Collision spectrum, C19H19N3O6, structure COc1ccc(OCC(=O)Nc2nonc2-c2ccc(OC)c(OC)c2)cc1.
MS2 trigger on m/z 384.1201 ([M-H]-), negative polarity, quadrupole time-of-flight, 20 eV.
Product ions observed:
384.121:100 108.022:60 123.045:55 221.057:32 205.062:26 98.013:20
